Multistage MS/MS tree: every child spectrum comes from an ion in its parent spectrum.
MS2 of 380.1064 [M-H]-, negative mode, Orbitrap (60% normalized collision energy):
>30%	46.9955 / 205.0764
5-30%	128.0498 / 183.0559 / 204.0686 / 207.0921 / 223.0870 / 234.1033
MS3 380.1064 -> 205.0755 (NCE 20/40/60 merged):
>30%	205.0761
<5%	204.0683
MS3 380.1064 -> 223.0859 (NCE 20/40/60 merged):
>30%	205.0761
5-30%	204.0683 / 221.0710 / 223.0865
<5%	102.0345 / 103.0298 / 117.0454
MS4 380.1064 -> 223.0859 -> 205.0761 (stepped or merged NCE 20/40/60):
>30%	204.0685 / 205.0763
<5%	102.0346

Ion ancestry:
C20H18N3O3S- -(C6H7NO2S)-> C14H11N2O- -(H2O)-> C14H9N2-
Which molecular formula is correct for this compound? C20H19N3O3S
Proposed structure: C(CSC)C(NC(=O)c1cc(-c2ccccn2)nc2ccccc12)C(=O)O
